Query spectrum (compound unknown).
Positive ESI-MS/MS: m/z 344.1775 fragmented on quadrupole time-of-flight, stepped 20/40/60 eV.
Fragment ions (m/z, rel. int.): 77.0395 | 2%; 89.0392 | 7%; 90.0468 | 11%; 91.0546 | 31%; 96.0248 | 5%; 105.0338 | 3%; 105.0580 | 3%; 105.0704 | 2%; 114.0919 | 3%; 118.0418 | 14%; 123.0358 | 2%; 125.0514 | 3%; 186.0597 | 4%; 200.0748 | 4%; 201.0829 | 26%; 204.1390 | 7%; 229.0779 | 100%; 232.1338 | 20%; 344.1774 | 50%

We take [M+H]+, so the intact neutral weighs 344.1775 - 1.0073 = 343.1702 Da.
10 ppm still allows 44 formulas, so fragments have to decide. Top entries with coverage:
C20H26NO2P +0.3 ppm, 98%
C19H22FN3O2 +1.8 ppm, 100%
C14H25N5O3S +7.0 ppm, 99%
Product-ion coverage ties C19H22FN3O2 with C14H25N5O3S; formula assigned as C19H22FN3O2 (+1.8 ppm, RDBE 10).
Key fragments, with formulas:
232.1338 C14H18NO2+, loss of C5H5FN2
229.0779 C13H10FN2O+, loss of C6H13NO
201.0829 C12H10FN2+, loss of C7H13NO2
200.0748 C12H9FN2+, loss of C7H14NO2
105.0338 C7H5O+, loss of C12H18FN3O; benzoyl
96.0248 C5H3FN+, loss of C14H20N2O2
91.0546 C7H7+, loss of C12H16FN3O2; benzyl/tropylium
Best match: CC1CN(C(=O)c2ccc(CNc3ccc(F)cn3)cc2)CC(C)O1 [C19H22FN3O2]
